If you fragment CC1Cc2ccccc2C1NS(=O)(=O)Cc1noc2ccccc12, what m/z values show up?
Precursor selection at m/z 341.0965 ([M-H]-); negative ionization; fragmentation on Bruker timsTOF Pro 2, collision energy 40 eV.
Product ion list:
210.057   3%
144.081   2% (C10H10N-)
134.064   5%
134.059   5% (C8H8NO-)
132.045   11% (C8H6NO-)
129.071   18% (C10H9-)
120.044   3% (C7H6NO-)
119.049   2%
118.030   100% (C7H4NO-)
106.042   27%
93.035   23%
64.971   4% (HO2S-)
63.963   22% (O2S-)
